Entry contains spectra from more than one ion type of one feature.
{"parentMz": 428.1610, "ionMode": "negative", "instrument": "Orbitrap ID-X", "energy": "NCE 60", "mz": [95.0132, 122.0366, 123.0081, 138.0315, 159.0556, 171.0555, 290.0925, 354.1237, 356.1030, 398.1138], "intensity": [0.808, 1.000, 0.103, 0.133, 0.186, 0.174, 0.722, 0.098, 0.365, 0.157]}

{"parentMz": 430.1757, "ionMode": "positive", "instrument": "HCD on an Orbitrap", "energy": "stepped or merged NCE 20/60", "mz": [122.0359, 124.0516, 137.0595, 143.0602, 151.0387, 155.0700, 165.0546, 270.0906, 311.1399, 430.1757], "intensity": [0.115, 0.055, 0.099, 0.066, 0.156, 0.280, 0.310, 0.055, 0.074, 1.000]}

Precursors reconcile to 429.1683 from 428.1610 as [M-H]-; 429.1684 from 430.1757 as [M+H]+.
{"formula": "C25H23N3O4", "fragments": "from the [M-H]- precursor, 398.1138 C23H16N3O4-, 354.1237 C22H16N3O2-, 290.0925 C17H12N3O2-, 159.0556 C9H7N2O-", "smiles": "COc1cc(OC)cc(C(=O)Nc2ccc(-n3c(C)nc4ccccc4c3=O)cc2C)c1"}
